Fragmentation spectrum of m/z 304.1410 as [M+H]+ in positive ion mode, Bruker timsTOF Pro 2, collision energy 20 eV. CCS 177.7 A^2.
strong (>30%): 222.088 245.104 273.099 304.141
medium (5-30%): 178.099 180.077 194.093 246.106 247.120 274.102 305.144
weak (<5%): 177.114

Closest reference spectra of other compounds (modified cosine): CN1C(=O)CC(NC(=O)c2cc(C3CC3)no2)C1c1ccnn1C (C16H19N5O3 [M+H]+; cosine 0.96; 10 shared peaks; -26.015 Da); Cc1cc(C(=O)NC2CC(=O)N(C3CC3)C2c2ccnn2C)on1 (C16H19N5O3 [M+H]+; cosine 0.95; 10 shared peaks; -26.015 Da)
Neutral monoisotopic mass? 303.1331
Top-ranked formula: C14H17N5O3
Top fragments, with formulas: 273.099 C13H13N4O3+, 247.120 C12H15N4O2+, 245.104 C12H13N4O2+, 222.088 C10H12N3O3+, 178.099 C9H12N3O+
Substructure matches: amide; lactam; pyrazole
Structure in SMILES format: N(C(=O)c1cc(C)no1)C1CC(=O)N(C)C1c1ccnn1C
